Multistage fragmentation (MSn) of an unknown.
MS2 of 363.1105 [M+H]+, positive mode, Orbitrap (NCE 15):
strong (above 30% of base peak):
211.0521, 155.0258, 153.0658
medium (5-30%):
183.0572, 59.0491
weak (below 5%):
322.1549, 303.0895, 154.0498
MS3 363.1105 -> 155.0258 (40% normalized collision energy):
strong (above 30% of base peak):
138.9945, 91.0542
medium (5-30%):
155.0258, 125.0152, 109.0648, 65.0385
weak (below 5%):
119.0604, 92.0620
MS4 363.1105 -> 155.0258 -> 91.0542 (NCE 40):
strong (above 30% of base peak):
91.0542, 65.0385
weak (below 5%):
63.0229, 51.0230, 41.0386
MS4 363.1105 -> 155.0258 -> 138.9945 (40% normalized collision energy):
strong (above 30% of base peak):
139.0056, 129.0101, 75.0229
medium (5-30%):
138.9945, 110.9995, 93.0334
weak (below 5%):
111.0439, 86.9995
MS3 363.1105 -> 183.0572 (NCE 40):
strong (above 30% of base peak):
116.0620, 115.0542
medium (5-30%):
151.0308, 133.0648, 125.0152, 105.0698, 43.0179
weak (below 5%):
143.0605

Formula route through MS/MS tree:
C18H20ClN2O4+ -(C10H12N2O3)-> C8H8ClO+ -(CH4)-> C7H4ClO+
C18H20ClN2O4+ -(C8H8N2O3)-> C10H12ClO+
FORMULA: C18H19ClN2O4
SMILES: CCC(NC(=O)c1cc(C2CC2)on1)(C(=O)OC)c1ccc(Cl)cc1
